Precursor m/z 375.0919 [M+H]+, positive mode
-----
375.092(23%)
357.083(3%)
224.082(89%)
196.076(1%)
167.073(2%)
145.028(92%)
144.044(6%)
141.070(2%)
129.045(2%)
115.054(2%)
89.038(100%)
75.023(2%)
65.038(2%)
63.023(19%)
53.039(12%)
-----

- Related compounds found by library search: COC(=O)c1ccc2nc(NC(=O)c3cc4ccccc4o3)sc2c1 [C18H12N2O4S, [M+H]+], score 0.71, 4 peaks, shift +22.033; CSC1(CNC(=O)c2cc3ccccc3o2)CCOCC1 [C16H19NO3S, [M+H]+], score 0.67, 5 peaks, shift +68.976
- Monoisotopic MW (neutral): 374.0837
- Formula: C20H14N4O2S
- double_bond_equivalents: 16
- Functional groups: amide; benzene ring; furan; pyrazole; thiazole
- Putative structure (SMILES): Cc1cc(NC(=O)c2cc3ccccc3o2)n(-c2nc3ccccc3s2)n1
- Instrument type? Orbitrap ID-X, MSn scans merged into one pseudo-MS2
- Which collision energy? merged NCE 20/30/40/60
